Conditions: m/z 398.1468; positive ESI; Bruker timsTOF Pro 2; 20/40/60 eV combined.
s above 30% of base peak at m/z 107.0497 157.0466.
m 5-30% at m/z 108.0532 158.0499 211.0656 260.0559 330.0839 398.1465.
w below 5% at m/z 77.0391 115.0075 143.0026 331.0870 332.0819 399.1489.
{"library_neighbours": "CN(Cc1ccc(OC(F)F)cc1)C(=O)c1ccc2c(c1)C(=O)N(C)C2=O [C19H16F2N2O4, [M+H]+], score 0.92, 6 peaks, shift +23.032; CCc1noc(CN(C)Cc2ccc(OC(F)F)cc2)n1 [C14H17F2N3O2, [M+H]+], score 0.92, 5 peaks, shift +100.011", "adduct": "[M+H]+", "formula": "C17H21F2N5O2S", "precursor_ion": "C17H22F2N5O2S+", "diagnostic_ions": "77.0391 = phenyl", "smiles": "CN(Cc1ccc(OC(F)F)cc1)C(=O)CSc1nnnn1C1CCCC1", "name": "2-[(1-cyclopentyl-1H-1,2,3,4-tetrazol-5-yl)sulfanyl]-N-{[4-(difluoromethoxy)phenyl]methyl}-N-methylacetamide"}
